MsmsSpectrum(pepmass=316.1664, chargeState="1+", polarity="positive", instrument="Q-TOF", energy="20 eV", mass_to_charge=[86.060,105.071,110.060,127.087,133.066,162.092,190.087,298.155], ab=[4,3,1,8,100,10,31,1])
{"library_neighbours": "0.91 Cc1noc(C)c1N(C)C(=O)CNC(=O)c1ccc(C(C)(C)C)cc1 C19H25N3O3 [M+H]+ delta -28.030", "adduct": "[M+H]+", "formula": "C17H21N3O3", "fragments": "190.087 C11H12NO2+; 162.092 C10H12NO+; 133.066 C9H9O+; 127.087 C6H11N2O+", "rdbe": "9", "name": "N-(3,5-dimethyl-1,2-oxazol-4-yl)-2-[(3,5-dimethylphenyl)formamido]-N-methylacetamide", "smiles": "Cc1cc(C)cc(C(=O)NCC(=O)N(C)c2c(C)noc2C)c1"}
